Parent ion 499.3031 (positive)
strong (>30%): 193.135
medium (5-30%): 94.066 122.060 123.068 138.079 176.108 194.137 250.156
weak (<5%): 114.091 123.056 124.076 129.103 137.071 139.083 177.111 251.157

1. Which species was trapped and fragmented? [2M+H]+
2. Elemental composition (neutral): C13H19N3O2
3. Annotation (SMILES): Cn1ccc(CNC2C(=O)NCC2(C)C)cc1=O
4. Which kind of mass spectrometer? Bruker timsTOF Pro 2
5. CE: 60 eV
6. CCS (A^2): 211.7
